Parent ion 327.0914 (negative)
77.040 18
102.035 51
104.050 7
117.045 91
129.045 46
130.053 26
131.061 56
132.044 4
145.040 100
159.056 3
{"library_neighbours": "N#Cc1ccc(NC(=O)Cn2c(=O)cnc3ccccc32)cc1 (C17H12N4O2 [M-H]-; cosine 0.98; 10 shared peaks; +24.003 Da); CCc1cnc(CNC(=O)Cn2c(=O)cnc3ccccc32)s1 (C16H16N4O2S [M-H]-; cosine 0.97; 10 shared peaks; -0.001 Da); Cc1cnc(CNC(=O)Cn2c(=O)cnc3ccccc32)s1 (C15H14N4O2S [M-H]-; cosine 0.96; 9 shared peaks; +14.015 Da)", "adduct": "[M-H]-", "candidate_formulas": "C8H17F5N4O2S (-1.7 ppm), C16H16N4O2S (-2.2 ppm), C18H17ClN2O2 (+2.5 ppm), C9H16N10S2 (-4.3 ppm), C11H11F3N8O (-6.4 ppm); 72 CHNOPSFCl formulas within 10 ppm", "formula": "C16H16N4O2S", "smiles": "Cc1nc(CNC(=O)Cn2c(=O)cnc3ccccc32)sc1C", "instrument": "Bruker timsTOF Pro 2", "collision_energy": "60 eV", "ccs": "178.0"}
